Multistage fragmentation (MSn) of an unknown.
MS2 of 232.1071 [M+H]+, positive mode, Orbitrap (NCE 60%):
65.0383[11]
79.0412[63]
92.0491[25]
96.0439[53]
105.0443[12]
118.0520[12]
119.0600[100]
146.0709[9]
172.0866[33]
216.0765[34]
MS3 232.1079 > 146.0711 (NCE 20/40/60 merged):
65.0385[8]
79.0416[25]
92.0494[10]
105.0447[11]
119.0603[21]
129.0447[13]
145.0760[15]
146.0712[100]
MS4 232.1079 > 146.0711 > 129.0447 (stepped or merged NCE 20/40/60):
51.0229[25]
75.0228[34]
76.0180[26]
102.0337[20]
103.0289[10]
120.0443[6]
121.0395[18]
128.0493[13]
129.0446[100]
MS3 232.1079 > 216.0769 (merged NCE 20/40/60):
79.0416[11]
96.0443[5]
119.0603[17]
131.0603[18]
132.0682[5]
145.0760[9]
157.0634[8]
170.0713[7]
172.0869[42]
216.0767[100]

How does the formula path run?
C12H14N3O2+ -(C4H6O2)-> C8H8N3+ -(H3N)-> C8H5N2+
C12H14N3O2+ -(CH4)-> C11H10N3O2+
formula	C12H13N3O2
smiles	CC(C)c1cc(C(=O)O)nn1-c1ccncc1
